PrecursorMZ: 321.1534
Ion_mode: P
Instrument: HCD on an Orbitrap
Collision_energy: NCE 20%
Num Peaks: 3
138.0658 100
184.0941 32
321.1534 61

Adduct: [M+H]+. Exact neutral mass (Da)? 320.1460. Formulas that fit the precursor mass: C13H19F3N4O2 (+0.4 ppm), C15H25FO4S (+1.1 ppm), C11H24N6OS2 (+2.6 ppm), C10H21ClN8O2 (-4.6 ppm), C11H24F3N2O3P (-4.8 ppm); 18 CHNOPSFCl formulas within 5 ppm. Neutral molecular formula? C13H19F3N4O2. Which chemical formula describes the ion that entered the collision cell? C13H20F3N4O2+. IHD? 5. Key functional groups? alcohol; urea; pyrazole; trifluoromethyl. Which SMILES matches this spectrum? O=C(Nc1cc(C)nn1C)N1CCCC(O)(C(F)(F)F)CC1. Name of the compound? N-(1,3-dimethyl-1H-pyrazol-5-yl)-4-hydroxy-4-(trifluoromethyl)azepane-1-carboxamide.
